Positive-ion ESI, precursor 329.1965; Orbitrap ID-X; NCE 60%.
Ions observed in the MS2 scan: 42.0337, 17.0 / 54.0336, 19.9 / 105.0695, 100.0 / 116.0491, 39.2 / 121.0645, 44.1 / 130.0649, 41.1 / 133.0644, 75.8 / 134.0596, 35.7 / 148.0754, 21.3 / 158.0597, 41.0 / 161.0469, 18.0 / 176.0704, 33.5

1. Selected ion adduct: [M+H]+
2. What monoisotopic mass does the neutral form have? 328.1899
3. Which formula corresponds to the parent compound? C18H24N4O2
4. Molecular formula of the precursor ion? C18H25N4O2+
5. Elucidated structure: O=C(Cc1cn(CC)nn1)N1CCc2cc(OCCC)ccc2C1
